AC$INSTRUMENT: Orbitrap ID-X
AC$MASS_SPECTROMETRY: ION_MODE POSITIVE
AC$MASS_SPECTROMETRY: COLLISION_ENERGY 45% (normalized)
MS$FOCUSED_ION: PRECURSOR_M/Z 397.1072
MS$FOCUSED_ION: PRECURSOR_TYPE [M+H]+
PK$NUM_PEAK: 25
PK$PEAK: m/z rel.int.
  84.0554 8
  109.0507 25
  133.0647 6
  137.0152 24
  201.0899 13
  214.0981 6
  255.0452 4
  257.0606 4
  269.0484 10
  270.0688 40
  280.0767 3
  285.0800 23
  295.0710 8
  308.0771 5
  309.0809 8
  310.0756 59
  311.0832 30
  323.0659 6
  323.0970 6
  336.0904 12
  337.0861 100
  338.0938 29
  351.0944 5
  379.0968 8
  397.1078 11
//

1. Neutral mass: 396.0989
2. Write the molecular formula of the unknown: C20H17ClN4O3
3. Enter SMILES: COc1ccc2c(c1)C(c1ccc(Cl)cc1)=NC(CC(=O)O)c1nnc(C)n1-2
4. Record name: I-BET762 carboxylic acid
